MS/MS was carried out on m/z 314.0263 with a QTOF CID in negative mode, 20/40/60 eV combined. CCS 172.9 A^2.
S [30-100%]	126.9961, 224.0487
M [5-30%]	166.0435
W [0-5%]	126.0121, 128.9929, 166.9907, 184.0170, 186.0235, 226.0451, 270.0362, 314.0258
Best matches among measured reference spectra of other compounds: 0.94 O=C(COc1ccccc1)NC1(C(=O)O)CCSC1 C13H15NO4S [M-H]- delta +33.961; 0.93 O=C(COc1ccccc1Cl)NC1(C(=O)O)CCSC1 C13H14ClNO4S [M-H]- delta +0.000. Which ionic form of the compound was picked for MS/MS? [M-H]-. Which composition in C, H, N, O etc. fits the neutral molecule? C13H14ClNO4S. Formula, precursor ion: C13H13ClNO4S-. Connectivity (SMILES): O=C(COc1ccc(Cl)cc1)NC1(C(=O)O)CCSC1.
